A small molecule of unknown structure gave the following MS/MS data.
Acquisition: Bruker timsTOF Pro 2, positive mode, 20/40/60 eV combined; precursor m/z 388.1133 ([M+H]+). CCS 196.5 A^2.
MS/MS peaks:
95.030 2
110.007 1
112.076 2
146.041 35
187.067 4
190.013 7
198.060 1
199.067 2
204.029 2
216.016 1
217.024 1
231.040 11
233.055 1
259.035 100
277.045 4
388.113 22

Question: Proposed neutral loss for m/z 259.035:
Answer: C6H11NO2
Question: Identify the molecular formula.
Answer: C19H18FN3O3S
Question: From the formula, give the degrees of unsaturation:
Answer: 12
Question: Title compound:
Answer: (1s,3s)-3-[N-methyl-1-(4-fluorophenyl)-3-methyl-1H-thieno[2,3-c]pyrazole-5-amido]cyclobutane-1-carboxylic acid
Question: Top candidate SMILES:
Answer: Cc1nn(-c2ccc(F)cc2)c2sc(C(=O)N(C)C3CC(C(=O)O)C3)cc12
